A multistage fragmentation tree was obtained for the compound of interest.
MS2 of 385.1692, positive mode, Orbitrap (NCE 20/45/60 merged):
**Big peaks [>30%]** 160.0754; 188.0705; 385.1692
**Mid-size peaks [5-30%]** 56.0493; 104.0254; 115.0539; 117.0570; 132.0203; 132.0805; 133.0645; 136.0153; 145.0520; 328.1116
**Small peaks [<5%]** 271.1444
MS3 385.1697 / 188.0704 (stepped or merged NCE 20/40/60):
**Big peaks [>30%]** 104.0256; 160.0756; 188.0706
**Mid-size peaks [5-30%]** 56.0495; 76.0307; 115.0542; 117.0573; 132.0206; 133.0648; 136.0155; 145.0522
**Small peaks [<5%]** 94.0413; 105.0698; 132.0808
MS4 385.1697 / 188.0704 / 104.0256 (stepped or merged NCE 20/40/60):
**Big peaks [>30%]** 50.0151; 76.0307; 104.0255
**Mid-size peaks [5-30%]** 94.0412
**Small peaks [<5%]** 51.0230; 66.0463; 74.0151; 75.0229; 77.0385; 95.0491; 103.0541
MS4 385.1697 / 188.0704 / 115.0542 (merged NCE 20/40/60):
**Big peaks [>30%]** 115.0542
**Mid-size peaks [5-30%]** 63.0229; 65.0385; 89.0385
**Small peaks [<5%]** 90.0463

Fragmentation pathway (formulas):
C20H25N4O2S+, minus C9H15N3S gives C11H10NO2+, minus C4H6NO gives C7H4O+
Question: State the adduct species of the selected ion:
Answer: [M+H]+
Question: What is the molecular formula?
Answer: C20H24N4O2S
Question: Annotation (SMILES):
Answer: Cc1csc(N2CCN(C(=O)c3ccc(C(=O)NC4CC4)cc3)CC2C)n1
